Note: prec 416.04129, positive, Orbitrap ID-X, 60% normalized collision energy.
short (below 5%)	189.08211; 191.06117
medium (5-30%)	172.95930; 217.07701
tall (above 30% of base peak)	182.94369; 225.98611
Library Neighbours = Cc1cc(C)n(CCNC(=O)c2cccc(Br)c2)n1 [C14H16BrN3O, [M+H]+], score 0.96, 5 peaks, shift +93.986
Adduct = [M+H]+
Formula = C19H15BrFN3O2
Precursor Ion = C19H16BrFN3O2+
Fragments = 225.98611 C9H9BrNO+, 217.07701 C12H10FN2O+, 191.06117 C10H8FN2O+, 182.94369 C7H4BrO+
Smiles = O=C(NCCn1nc(-c2ccc(F)cc2)ccc1=O)c1cccc(Br)c1
